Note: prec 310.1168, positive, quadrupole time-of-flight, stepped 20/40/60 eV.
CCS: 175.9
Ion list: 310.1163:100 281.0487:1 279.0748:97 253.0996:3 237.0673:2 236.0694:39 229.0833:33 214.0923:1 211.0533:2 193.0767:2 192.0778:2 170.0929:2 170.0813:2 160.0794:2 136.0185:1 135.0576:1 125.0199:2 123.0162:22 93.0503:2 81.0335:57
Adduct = [M+Na]+
Formula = C15H17N3O3
Smiles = CNC(=O)NC(=O)CN(Cc1ccco1)c1ccccc1
Name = 1-(2-{[(furan-2-yl)methyl](phenyl)amino}acetyl)-3-methylurea
